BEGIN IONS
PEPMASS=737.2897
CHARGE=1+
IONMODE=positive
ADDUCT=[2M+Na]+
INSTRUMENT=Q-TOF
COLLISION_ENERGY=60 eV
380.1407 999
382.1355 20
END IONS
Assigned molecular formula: C19H23N3O2S.
